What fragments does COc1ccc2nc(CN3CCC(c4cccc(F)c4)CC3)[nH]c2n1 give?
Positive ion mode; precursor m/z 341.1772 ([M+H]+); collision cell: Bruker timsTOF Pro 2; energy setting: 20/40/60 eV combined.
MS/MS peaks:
large: 162.0672. medium: 341.1779 192.1191 180.1191 134.0719. small: 149.0770 109.0457.
